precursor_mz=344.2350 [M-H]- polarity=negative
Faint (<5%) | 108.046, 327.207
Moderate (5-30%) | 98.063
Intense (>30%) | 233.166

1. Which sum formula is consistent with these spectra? C20H31N3O2
2. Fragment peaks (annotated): 233.166 C14H21N2O-, 98.063 C5H8NO-
3. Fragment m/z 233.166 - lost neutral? C6H9NO
4. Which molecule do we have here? 1-[({1-[4-(2-methylpropyl)phenyl]ethyl}carbamoyl)methyl]piperidine-3-carboxamide
5. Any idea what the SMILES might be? CC(C)Cc1ccc(C(C)NC(=O)CN2CCCC(C(N)=O)C2)cc1
6. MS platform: Bruker timsTOF Pro 2
7. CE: 40 eV
8. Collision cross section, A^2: 197.0
